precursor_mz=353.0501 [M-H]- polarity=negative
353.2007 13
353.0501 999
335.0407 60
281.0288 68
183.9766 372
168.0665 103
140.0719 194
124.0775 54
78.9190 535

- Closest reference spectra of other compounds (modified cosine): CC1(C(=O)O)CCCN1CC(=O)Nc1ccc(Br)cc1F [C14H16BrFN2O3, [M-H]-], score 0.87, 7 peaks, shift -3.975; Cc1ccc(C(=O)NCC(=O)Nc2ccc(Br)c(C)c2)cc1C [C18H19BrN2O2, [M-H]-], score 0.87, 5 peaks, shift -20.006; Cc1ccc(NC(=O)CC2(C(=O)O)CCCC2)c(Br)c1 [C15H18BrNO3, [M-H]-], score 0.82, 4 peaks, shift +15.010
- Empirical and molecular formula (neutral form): C15H19BrN2O3
- Elucidated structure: Cc1ccc(NC(=O)CN2CCCC2(C)C(=O)O)c(Br)c1
- Instrument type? Bruker timsTOF Pro 2
- Energy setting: 20/40/60 eV combined
- Collision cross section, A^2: 176.7
